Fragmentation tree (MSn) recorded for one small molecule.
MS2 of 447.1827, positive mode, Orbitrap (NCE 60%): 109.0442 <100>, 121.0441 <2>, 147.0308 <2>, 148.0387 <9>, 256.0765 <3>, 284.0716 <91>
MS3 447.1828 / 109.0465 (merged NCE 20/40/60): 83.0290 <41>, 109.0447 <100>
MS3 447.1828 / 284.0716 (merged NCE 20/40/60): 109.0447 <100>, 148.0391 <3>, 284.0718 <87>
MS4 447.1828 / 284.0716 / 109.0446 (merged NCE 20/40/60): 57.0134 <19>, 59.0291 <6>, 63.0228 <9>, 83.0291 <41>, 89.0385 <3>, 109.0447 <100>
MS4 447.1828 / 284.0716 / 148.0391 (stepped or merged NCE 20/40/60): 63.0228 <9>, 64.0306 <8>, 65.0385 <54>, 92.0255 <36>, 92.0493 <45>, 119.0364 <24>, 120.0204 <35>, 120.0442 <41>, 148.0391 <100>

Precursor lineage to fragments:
C25H24FN4O3+, minus C9H13N3 gives C16H11FNO3+, minus C9H5NO3 gives C7H6F+
C25H24FN4O3+, minus C9H13N3 gives C16H11FNO3+, minus C8H5FO gives C8H6NO2+
Adduct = [M+H]+
Formula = C25H23FN4O3
Smiles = O=C(c1ccc2c(c1)N(Cc1ccc(F)cc1)C(=O)CO2)N1CCN(c2ccccn2)CC1
Name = 4-[(4-FLUOROPHENYL)METHYL]-6-[4-(PYRIDIN-2-YL)PIPERAZINE-1-CARBONYL]-3,4-DIHYDRO-2H-1,4-BENZOXAZIN-3-ONE
